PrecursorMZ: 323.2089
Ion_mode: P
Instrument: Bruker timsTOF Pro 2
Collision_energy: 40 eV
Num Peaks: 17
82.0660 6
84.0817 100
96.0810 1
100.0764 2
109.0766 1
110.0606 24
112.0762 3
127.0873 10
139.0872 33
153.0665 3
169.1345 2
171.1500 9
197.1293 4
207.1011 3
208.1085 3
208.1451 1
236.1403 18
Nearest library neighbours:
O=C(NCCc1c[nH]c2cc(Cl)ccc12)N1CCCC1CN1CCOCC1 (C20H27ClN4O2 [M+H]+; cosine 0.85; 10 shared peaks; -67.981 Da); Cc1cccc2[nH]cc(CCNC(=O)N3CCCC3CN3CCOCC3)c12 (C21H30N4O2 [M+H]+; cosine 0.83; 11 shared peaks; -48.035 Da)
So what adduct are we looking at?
[M+H]+
Identify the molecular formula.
C16H26N4O3
Determine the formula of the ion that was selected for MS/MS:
C16H27N4O3+
For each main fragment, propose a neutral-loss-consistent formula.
236.1403 C12H18N3O2+, 197.1293 C10H17N2O2+, 171.1500 C9H19N2O+, 139.0872 C7H11N2O+, 127.0873 C6H11N2O+, 110.0606 C6H8NO+, 84.0817 C5H10N+, 82.0660 C5H8N+
Losses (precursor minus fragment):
C4H9NO (morpholine) to 236.1403
What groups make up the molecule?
tertiary amine; urea; morpholine; pyrrolidine
SMILES:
CCc1cc(CNC(=O)N2CCCC2CN2CCOCC2)on1
